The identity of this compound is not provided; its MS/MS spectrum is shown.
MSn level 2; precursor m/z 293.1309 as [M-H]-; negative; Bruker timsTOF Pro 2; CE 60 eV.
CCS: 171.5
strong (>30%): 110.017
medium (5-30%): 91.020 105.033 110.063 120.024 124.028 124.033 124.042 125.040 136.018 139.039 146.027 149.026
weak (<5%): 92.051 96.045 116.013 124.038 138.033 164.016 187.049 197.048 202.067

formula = C15H19FN2O3
smiles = COc1cc(F)cc(CNC(=O)C2CC(C)CC(=O)N2)c1
